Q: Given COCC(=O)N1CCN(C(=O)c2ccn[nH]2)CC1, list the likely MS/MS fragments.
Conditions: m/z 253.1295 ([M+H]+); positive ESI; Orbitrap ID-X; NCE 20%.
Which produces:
45.034,2 C2H5O+
83.060,5 C4H7N2+
84.068,6 C4H8N2+
95.024,34 C4H3N2O+
99.092,3 C5H11N2+
109.040,2 C5H5N2O+
113.035,19
116.071,6 C5H10NO2+
138.066,34 C6H8N3O+
141.102,2 C7H13N2O+
159.113,100 C7H15N2O2+
164.082,3 C8H10N3O+
179.093,5 C8H11N4O+
181.109,8 C8H13N4O+
193.109,100 C9H13N4O+
195.124,5 C9H15N4O+
221.104,7 C10H13N4O2+
235.119,4 C11H15N4O2+
253.130,92 C11H17N4O3+
